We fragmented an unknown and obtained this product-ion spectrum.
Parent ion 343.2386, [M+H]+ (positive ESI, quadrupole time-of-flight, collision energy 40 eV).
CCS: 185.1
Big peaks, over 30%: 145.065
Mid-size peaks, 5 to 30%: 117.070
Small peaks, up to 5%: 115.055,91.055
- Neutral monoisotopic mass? 342.2307
- PRECURSOR_FORMULA: C21H31N2O2+
- Which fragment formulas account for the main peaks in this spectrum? 145.065 C10H9O+, 117.070 C9H9+, 115.055 C9H7+
- Which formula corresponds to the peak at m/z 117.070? C9H9+
- Neutral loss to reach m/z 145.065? C11H22N2O
- Give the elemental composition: C21H30N2O2
- What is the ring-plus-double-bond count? 8
- What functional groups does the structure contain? amide; tertiary amine; benzene ring; piperidine; morpholine
- Annotated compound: 4-{2-[1-(2,3-dihydro-1H-indene-5-carbonyl)piperidin-4-yl]ethyl}morpholine
- Annotation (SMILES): O=C(c1ccc2c(c1)CCC2)N1CCC(CCN2CCOCC2)CC1
